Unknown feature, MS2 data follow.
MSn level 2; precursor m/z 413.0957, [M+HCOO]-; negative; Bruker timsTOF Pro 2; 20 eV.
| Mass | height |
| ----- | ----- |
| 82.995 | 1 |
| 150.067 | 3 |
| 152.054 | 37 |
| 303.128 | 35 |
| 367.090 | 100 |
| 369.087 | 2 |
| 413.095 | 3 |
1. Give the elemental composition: C15H20N4O3S2
2. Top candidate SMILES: CCn1cc(CNC(=O)NC2CC(C)S(=O)(=O)c3sccc32)cn1
